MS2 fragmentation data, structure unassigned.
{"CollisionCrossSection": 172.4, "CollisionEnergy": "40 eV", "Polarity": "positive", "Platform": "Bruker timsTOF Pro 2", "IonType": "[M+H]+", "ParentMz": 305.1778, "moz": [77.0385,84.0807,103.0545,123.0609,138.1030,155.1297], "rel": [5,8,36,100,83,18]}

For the [M+H]+ case the neutral comes to 305.1778 - 1.0073 = 304.1705 Da.
Accurate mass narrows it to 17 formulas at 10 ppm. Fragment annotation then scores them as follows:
C13H22F2N4O2 -1.8 ppm, 86%
C16H21FN4O +1.9 ppm, 100%
C14H26FN2O2P -3.5 ppm, 86%
C9H18F2N10 +7.0 ppm, 100%
C11H24N6O2S +7.8 ppm, 86%
Tie-break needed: C16H21FN4O = C9H18F2N10 on fragment coverage. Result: C16H21FN4O (+1.9 ppm, RDBE 8).
Peak-by-peak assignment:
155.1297 C7H15N4+, loss of C9H7FO
138.1030 C7H12N3+, loss of C9H10FNO
123.0609 C8H8F+, loss of C8H14N4O
103.0545 C8H7+, loss of C8H15FN4O
77.0385 C6H5+, loss of C10H17FN4O; phenyl
Portions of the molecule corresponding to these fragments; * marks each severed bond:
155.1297 *NCc1n[nH]c(C(C)(C)C)n1
138.1030 *Cc1n[nH]c(C(C)(C)C)n1
123.0609 *C(C)c1ccccc1F
103.0545 *c1ccccc1C(*)C
Correct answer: CC(C(=O)NCc1n[nH]c(C(C)(C)C)n1)c1ccccc1F with formula C16H21FN4O
